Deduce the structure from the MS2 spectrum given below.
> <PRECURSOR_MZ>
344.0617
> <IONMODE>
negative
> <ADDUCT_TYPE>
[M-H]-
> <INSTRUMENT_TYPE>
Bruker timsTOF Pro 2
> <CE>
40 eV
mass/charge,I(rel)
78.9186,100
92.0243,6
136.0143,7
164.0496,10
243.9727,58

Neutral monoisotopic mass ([M-H]-): 344.0617 + 1.0073 = 345.0690 Da
Elemental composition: C13H20BrN3O3, +0.5 ppm, RDBE 5.
The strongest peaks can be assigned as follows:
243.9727 C7H7BrN3O2-, loss of C6H12O
78.9186 Br-, loss of C13H19N3O3; bromide
Conclusion: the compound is CCOC(=O)c1ncc(Br)c(NCC(O)C(C)(C)C)n1, formula C13H20BrN3O3.
